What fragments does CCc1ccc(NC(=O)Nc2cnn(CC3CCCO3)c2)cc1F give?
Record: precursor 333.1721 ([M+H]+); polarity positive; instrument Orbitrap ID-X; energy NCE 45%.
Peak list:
"43.018","90" [C2H3O+]; "55.054","13" [C4H7+]; "57.033","4" [C3H5O+]; "57.070","42" [C4H9+]; "67.054","98" [C5H7+]
"84.056","18" [C3H6N3+]; "85.065","93" [C5H9O+]; "96.056","5" [C4H6N3+]; "110.035","30" [C4H4N3O+]; "112.056","18" [C6H7FN+]
"122.035","7" [C5H4N3O+]; "140.087","32" [C8H11FN+]; "168.113","3" [C8H14N3O+]; "176.082","4" [C9H10N3O+]; "194.093","100" [C9H12N3O2+]
"249.115","7" [C12H14FN4O+]
